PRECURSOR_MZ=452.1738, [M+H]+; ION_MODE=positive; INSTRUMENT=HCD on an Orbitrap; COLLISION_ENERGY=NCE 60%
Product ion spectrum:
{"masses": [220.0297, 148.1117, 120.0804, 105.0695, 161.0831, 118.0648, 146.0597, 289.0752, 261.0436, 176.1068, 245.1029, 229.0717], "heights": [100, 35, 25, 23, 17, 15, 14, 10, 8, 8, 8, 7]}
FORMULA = C23H25N5O3S
SMILES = CCN(C(=O)CSc1nc2cc(OC)c(OC)cc2c2nc(C)nn12)c1cccc(C)c1
